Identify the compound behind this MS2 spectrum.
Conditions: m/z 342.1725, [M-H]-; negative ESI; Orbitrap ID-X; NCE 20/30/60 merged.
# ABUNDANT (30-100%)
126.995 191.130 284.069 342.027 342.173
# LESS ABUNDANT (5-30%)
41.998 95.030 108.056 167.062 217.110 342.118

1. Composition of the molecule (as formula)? C18H22FN5O
2. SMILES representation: Cc1ccc(N2CCCC(NC(=O)NCc3cccc(F)c3)C2)nn1
